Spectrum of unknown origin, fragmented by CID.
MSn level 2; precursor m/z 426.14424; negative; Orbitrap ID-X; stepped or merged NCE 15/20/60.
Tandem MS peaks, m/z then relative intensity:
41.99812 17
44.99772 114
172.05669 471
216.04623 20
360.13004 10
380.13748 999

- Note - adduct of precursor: [M+HCOO]-
- Formula: C19H19F4N3O
- Structural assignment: O=C(NC1CCN(CC(F)(F)F)CC1)c1ccc(-c2cccc(F)c2)nc1
